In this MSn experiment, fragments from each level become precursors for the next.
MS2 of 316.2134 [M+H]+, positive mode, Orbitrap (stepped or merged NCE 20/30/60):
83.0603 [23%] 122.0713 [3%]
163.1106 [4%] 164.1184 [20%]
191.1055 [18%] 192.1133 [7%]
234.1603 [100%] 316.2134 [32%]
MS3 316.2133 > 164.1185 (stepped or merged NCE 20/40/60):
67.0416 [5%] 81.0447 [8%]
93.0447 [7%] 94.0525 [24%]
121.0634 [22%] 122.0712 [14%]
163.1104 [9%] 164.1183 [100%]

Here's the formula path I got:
C17H26N5O+ -(C8H12N2O)-> C9H14N3+
Assigned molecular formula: C17H25N5O. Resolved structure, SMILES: CC(C)Cc1cc(N2CCC(O)(c3nccn3C)CC2)ncn1.
